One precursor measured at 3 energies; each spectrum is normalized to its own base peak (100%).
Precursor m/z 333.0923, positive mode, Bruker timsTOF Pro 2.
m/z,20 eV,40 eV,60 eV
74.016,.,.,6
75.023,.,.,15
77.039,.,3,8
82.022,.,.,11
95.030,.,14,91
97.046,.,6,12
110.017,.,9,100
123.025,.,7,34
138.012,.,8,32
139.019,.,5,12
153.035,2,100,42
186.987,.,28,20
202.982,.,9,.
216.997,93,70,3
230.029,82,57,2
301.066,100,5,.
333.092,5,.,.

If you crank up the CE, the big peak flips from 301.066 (C12H14FN2O4S+) to 110.017 (C6H3FO+).
1. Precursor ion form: [M+H]+
2. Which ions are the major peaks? 301.066 C12H14FN2O4S+, 230.029 C9H9FNO3S+, 216.997 C8H6FO4S+, 186.987 C7H4FO3S+, 153.035 C8H6FO2+, 139.019 C7H4FO2+, 138.012 C7H3FO2+, 123.025 C7H4FO+
3. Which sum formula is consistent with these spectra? C13H17FN2O5S
4. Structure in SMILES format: COC(=O)c1ccc(F)cc1S(=O)(=O)N(C)CC(=O)N(C)C
